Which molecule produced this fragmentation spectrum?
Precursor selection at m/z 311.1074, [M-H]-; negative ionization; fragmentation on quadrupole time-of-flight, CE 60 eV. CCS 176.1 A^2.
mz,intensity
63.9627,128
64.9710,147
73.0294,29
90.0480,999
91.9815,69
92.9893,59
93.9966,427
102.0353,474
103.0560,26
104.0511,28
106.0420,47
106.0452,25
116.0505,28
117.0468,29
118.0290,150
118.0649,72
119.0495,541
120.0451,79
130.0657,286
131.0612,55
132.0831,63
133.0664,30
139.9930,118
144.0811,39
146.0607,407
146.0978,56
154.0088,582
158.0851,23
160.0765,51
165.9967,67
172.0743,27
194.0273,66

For [M-H]- the neutral molecule weighs 311.1074 + 1.0073 = 312.1147.
A 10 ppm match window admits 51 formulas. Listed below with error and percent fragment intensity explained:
C14H20N2O4S +1.0 ppm, 99%
C13H18FN4O2P -1.5 ppm, 83%
C8H21N6O3PS +4.3 ppm, 85%
Of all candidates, C14H20N2O4S explains the product ions best (+1.0 ppm, RDBE 6).
The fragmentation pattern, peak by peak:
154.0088 C7H6O2S-, loss of C7H13N2O2
146.0607 C9H8NO-, loss of C5H11NO3S
139.9930 C6H4O2S-, loss of C8H15N2O2
130.0657 C9H8N-, loss of C5H11NO4S
102.0353 C7H4N-, loss of C7H15NO4S
93.9966 CH4NO2S-, loss of C13H15NO2
90.0480 C7H6-, loss of C7H13N2O4S
64.9710 HO2S-, loss of C14H18N2O2
63.9627 O2S-, loss of C14H19N2O2
Substructures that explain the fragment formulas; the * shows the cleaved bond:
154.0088 *Cc1ccc(S(*)(=O)=O)cc1
139.9930 *c1ccc(S(*)(=O)=O)cc1
93.9966 *S(=O)(=O)NC
90.0480 *Cc1ccc(*)cc1
Conclusion: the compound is CNS(=O)(=O)c1ccc(CN2CCCC2(C)C(=O)O)cc1, formula C14H20N2O4S.
